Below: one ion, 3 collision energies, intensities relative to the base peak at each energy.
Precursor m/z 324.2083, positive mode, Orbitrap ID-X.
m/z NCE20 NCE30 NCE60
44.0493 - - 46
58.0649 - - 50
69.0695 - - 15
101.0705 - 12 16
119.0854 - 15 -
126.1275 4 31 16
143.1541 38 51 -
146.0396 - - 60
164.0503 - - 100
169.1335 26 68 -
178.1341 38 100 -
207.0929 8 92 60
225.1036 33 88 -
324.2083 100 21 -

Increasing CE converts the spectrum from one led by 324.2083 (C17H27FN3O2+) to one led by 164.0503 (C9H7FNO+).
Precursor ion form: [M+H]+
What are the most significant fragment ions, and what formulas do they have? 225.1036 C11H14FN2O2+; 207.0929 C11H12FN2O+; 178.1341 C10H16N3+; 169.1335 C9H17N2O+; 164.0503 C9H7FNO+; 146.0396 C9H5FN+; 143.1541 C8H19N2+; 126.1275 C8H16N+
Which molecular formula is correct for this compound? C17H26FN3O2
Canonical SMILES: CN(CCNC(=O)NCC(O)c1cccc(F)c1)C1CCCC1
